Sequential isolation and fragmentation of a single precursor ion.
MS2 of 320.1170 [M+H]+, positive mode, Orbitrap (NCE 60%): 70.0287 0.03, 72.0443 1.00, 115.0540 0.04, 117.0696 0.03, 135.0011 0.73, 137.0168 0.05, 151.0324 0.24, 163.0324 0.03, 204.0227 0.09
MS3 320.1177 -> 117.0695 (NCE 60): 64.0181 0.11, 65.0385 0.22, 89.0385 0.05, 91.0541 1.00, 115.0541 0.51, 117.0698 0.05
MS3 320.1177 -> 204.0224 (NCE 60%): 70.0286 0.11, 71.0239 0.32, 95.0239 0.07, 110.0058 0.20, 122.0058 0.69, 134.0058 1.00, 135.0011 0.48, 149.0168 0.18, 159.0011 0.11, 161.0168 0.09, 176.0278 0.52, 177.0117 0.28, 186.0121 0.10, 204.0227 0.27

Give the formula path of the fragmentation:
C14H18N5O2S+ -(C5H12N2O)-> C9H6N3OS+
Q: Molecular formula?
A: C14H17N5O2S
Q: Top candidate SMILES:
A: CN(C)C(=O)N1CCN(C(=O)c2ncnc3ccsc23)CC1
